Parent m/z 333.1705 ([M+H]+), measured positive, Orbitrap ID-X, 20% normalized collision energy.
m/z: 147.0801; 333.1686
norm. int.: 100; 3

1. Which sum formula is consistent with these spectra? C20H20N4O
2. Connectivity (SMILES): Cc1cc(C)c(C(=O)NCc2nccnc2-c2cccnc2)c(C)c1
